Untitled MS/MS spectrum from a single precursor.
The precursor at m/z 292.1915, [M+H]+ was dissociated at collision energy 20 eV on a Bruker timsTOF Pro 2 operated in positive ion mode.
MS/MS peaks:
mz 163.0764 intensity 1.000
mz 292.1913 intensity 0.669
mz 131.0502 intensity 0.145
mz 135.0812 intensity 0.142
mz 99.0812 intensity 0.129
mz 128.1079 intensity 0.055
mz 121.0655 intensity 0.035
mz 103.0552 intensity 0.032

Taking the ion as [M+H]+, the neutral mass is 292.1915 - 1.0073 = 291.1842 Da.
There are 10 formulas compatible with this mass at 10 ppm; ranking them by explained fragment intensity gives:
C17H25NO3 +2.7 ppm, 100%
C10H25N7OS +0.3 ppm, 77%
C12H26ClN5O +5.6 ppm, 77%
C14H26FNO4 -1.2 ppm, 12%
Formula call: C17H25NO3 | +2.7 ppm | RDBE 6
The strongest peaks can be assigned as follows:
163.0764 C10H11O2+, loss of C7H15NO
135.0812 C9H11O+, loss of C8H15NO2
131.0502 C9H7O+, loss of C8H19NO2
128.1079 C7H14NO+, loss of C10H12O2
121.0655 C8H9O+, loss of C9H17NO2
103.0552 C8H7+, loss of C9H19NO3
99.0812 C6H11O+, loss of C11H15NO2
Assign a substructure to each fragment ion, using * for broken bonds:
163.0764 *C(C(=O)OC)c1ccccc1C
135.0812 *C(=O)C(*)c1ccccc1C
131.0502 *C(=O)C(*)c1ccccc1C
128.1079 *N(C)CC1CCOCC1
Conclusion: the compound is COC(=O)C(c1ccccc1C)N(C)CC1CCOCC1, formula C17H25NO3.
